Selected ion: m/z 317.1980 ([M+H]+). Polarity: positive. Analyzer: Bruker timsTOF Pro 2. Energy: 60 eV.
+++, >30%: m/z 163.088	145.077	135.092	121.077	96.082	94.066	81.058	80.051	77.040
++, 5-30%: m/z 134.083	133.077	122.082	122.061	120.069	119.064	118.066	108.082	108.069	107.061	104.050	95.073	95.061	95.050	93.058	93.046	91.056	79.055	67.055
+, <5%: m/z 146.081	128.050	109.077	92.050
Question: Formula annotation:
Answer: C17H24N4O2
Question: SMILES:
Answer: Cc1ncc(C(=O)NC(C)Cc2c(C)noc2C)c(C(C)C)n1
Question: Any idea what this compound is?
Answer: N-[1-(3,5-dimethyl-1,2-oxazol-4-yl)propan-2-yl]-2-methyl-4-(propan-2-yl)pyrimidine-5-carboxamide
